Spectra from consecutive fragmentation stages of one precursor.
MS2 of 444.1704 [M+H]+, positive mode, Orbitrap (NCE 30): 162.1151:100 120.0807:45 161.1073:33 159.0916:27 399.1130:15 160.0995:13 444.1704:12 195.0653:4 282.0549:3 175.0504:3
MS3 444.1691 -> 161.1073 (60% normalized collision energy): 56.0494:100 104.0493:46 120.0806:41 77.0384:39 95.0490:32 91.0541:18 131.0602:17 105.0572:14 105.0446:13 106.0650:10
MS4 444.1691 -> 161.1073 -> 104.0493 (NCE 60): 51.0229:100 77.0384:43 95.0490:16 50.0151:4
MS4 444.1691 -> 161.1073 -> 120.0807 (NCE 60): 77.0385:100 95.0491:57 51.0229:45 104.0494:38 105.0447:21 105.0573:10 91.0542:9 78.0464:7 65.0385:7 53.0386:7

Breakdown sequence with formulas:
C21H26N5O4S+ -(C11H13N3O4S)-> C10H13N2+ -(C3H7N)-> C7H6N+
C21H26N5O4S+ -(C11H13N3O4S)-> C10H13N2+ -(C2H3N)-> C8H10N+
Which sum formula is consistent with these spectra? C21H25N5O4S
Name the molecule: N,N-DIMETHYL-5-{5-METHYL-4-[(4-PHENYLPIPERAZIN-1-YL)SULFONYL]FURAN-2-YL}-1H-PYRAZOLE-4-CARBOXAMIDE
Proposed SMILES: Cc1oc(-c2[nH]ncc2C(=O)N(C)C)cc1S(=O)(=O)N1CCN(c2ccccc2)CC1
